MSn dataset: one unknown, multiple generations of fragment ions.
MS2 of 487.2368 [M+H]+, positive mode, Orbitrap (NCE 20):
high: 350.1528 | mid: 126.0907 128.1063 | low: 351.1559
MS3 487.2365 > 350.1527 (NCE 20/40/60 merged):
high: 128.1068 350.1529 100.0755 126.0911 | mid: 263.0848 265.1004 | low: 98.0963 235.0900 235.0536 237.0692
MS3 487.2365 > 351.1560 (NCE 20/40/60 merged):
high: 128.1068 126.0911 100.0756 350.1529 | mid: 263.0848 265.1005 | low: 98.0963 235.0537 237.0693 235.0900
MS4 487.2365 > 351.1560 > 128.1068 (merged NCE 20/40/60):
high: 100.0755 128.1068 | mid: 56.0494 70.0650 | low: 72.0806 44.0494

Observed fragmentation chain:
C25H35N4O4S+ -(C8H11NO)-> C17H24N3O3S+
formula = C25H34N4O4S
smiles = COc1ccc(C)cc1NC(=O)CSc1nc(=O)n(CCCN2CCOCC2)c2c1CCCC2
